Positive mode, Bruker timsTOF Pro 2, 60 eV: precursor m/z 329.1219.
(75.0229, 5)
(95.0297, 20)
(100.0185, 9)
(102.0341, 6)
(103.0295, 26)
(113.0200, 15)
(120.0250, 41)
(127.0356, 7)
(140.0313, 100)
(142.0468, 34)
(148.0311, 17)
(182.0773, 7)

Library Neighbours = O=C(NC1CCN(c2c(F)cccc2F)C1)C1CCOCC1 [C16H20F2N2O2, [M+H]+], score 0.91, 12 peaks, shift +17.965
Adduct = [M+H]+
Candidate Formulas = C13H26Cl2N2OS (+1.0 ppm), C17H14F2N4O (+3.2 ppm), C15H20O8 (-3.6 ppm), C20H13FN4 (+6.7 ppm), C8H18ClFN8O3 (-8.6 ppm); 59 CHNOPSFCl formulas within 10 ppm
Formula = C17H14F2N4O
Smiles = N#Cc1ccc(C(=O)NC2CCN(c3c(F)cccc3F)C2)nc1
